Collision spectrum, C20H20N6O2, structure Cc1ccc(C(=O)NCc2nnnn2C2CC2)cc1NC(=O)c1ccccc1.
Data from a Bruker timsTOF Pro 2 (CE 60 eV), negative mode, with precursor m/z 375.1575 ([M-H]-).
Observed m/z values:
tall [over 30%]: [187.0518 [C10H7N2O2-], 191.0744 [C14H9N-], 209.0848, 245.0728, 247.0887 [C16H11N2O-]]
medium [5 to 30%]: [104.0505 [C7H6N-], 131.0372, 131.0609 [C8H7N2-], 132.0447 [C8H6NO-], 159.0566 [C9H7N2O-], 190.0656 [C14H8N-], 208.0761 [C14H10NO-], 217.0770 [C15H9N2-], 220.0773 [C15H10NO-], 263.0833, 265.0978 [C16H13N2O2-]]
Collision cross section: 191.9
